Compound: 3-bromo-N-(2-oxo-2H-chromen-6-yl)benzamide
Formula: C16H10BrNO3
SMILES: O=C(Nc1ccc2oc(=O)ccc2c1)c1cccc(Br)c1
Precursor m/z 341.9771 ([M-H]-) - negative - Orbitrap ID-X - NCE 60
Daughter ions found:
> 30 %: 78.9182
5–30 %: 158.0238 / 186.0188
≤ 5 %: 41.9980 / 142.0290
